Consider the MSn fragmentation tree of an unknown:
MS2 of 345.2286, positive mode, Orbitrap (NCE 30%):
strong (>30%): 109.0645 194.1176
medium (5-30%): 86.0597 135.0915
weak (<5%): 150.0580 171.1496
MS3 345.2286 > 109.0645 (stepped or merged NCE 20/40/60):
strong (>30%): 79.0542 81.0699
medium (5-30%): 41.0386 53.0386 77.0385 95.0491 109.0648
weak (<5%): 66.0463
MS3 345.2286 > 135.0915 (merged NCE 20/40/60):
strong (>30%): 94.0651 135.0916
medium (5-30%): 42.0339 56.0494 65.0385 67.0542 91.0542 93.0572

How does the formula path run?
C19H29N4O2+ -(C12H20N4O)-> C7H9O+
C19H29N4O2+ -(C11H18N2O2)-> C8H11N2+
Q: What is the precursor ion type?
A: [M+H]+
Q: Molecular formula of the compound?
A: C19H28N4O2
Q: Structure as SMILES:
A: Cn1nc(C2CC2)cc1CNC(=O)C1CCCCC1N1CCCC1=O
